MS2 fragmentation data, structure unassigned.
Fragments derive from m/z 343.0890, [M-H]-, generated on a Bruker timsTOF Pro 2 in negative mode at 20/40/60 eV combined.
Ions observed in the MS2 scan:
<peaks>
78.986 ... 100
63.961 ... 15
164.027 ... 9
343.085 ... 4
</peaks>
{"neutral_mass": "344.0961", "precursor_ion": "C15H20ClN2O3S-", "fragments": "164.027 C9H7ClN-; 78.986 CH3O2S-; 63.961 O2S-", "formula": "C15H21ClN2O3S", "rdbe": "6", "smiles": "N(C(=O)NC1CCc2c(Cl)cccc21)C(C)CCS(C)(=O)=O"}
